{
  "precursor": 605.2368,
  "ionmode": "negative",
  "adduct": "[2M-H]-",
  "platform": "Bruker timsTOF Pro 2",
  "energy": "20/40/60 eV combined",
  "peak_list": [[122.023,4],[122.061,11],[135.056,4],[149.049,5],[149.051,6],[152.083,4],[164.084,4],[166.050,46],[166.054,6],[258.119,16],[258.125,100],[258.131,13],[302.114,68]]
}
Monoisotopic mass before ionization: 303.1219. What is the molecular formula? C15H17N3O4. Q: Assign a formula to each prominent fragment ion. 302.114 C15H16N3O4-; 258.125 C14H16N3O2-; 166.050 C8H8NO3-; 164.084 C8H10N3O-; 122.061 C7H8NO-. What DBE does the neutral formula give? 9. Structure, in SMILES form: Cc1nn(C)cc1CC(=O)N1CCc2occc2C1C(=O)O.
